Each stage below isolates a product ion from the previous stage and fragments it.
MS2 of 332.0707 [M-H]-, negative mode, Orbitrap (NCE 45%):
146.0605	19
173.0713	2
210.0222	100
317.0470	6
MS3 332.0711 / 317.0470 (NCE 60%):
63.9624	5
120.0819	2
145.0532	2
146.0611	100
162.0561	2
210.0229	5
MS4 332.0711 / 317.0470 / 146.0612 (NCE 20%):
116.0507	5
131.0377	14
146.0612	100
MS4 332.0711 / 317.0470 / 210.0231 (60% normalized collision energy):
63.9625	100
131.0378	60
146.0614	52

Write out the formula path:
C15H14N3O4S-, minus CH3 gives C14H11N3O4S-, minus C5H3N2O3S gives C9H8NO-
C15H14N3O4S-, minus CH3 gives C14H11N3O4S-, minus C5H3N2O gives C9H8NO3S-
Which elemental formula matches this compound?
C15H15N3O4S
2D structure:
COc1ccc(NS(=O)(=O)c2ccc3c(c2)CC(=O)N3C)cn1
